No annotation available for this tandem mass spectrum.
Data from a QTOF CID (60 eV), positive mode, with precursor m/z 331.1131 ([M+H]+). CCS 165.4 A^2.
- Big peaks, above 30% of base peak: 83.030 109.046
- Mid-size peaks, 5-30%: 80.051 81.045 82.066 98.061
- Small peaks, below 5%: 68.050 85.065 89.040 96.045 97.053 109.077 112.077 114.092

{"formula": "C14H19FN2O4S", "smiles": "COCC1(C(N)=O)CCCN1S(=O)(=O)c1cc(F)ccc1C"}
